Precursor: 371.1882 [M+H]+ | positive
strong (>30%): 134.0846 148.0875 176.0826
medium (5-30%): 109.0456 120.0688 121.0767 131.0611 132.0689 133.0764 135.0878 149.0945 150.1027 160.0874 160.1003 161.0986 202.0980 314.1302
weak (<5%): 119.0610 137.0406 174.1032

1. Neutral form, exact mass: 370.1805
2. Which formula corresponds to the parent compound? C20H23FN4O2
3. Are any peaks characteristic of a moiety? 109.0456 = fluorobenzyl
4. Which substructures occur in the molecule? amide, tertiary amine, benzene ring, pyridine, piperazine, aryl fluoride
5. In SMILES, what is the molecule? CN1CCN(c2cc(CNC(=O)C3Cc4cc(F)ccc4O3)ccn2)CC1
6. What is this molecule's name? 5-fluoro-N-{[2-(4-methylpiperazin-1-yl)pyridin-4-yl]methyl}-2,3-dihydro-1-benzofuran-2-carboxamide
7. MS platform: Bruker timsTOF Pro 2
8. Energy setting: 60 eV
9. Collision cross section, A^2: 185.9
